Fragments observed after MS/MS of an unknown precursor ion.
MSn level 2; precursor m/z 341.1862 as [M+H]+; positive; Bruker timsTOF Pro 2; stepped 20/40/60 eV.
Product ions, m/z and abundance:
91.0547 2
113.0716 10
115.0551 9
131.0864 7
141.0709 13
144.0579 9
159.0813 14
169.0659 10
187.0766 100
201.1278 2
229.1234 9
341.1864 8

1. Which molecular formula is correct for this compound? C20H24N2O3
2. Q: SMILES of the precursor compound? CC(C)c1ccc2c(c1)C1(CCO2)CC1C(=O)N(C)Cc1ccon1
